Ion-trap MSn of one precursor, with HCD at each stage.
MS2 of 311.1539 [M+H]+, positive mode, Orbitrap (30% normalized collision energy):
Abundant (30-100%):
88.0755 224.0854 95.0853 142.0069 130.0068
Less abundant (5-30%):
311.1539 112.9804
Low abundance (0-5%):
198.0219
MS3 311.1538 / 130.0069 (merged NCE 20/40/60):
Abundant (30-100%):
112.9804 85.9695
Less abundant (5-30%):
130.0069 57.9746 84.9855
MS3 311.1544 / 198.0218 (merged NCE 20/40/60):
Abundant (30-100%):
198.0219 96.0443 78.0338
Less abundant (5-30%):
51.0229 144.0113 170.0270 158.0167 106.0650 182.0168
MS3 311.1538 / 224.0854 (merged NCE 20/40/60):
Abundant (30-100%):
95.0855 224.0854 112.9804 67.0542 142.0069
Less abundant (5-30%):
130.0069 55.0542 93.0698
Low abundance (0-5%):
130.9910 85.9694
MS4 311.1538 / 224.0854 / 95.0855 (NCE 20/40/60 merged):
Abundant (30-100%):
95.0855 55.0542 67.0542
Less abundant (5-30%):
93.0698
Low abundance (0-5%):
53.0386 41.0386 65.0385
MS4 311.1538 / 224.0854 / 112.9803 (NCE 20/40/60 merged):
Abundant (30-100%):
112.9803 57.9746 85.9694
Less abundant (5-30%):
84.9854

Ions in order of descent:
C14H23N4O2S+, minus C11H19NO gives C3H4N3OS+
C14H23N4O2S+, minus C4H9NO gives C10H14N3OS+, minus C3H3N3OS gives C7H11+
C14H23N4O2S+, minus C4H9NO gives C10H14N3OS+, minus C7H13N gives C3HN2OS+
{"formula": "C14H22N4O2S", "smiles": "O=C(NCC1(N2CCOCC2)CCCCC1)c1cnsn1"}
